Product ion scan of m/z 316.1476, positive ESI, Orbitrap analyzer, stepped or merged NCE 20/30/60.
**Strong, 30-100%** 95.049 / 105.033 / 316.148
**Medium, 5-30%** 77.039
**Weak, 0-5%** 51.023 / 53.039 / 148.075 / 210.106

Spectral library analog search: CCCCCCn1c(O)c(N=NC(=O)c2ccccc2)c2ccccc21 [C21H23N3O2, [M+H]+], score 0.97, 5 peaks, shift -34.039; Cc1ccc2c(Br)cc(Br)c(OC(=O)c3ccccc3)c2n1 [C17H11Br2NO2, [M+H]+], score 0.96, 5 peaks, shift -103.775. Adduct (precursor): [M+H]+. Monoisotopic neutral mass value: 315.1405. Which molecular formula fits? C17H21N3OS. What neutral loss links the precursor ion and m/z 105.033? C10H17N3S. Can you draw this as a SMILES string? CC(C)c1cnc(N2CCN(C(=O)c3ccccc3)CC2)s1.
